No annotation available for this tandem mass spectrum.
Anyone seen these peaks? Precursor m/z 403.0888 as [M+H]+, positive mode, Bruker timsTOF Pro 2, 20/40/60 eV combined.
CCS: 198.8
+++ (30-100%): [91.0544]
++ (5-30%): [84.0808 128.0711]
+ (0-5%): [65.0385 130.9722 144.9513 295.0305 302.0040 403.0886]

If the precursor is [M+H]+, then M = 403.0888 - 1.0073 = 402.0815 Da.
Of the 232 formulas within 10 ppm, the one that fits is C20H19ClN2O3S (+2.6 ppm, RDBE 12).
Here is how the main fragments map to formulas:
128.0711 C6H10NO2+, loss of C14H10ClNOS
91.0544 C7H7+, loss of C13H13ClN2O3S; benzyl/tropylium
84.0808 C5H10N+, loss of C15H10ClNO3S; tetrahydropyridinium (piperidine type)
The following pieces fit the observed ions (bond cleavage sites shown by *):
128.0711 *OC1CCN(C(*)=O)CC1
91.0544 *Cc1ccccc1
84.0808 *C1CCN(*)CC1
Assigned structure O=C(c1cc(-c2ccc(Cl)s2)on1)N1CCC(OCc2ccccc2)CC1; molecular formula C20H19ClN2O3S.
Isomers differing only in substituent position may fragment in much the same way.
